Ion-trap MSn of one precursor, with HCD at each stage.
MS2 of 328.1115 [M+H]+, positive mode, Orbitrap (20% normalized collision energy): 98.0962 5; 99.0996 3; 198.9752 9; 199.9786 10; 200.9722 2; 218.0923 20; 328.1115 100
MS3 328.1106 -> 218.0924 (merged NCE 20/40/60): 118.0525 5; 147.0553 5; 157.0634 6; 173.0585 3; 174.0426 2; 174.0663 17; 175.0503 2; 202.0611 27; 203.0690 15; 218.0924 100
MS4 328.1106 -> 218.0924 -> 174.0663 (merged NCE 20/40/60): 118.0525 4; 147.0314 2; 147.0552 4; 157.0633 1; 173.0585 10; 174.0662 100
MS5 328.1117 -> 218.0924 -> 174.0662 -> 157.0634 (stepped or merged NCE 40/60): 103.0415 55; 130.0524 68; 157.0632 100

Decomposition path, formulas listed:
C17H18N3O2S+ -(C6H6S)-> C11H12N3O2+ -(C2H4O)-> C9H8N3O+ -(HO)-> C9H7N3+
Question: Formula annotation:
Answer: C17H17N3O2S
Question: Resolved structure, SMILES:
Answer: c1c(OC)c(OC)cc2c(N3CCc4sccc4C3)ncnc12
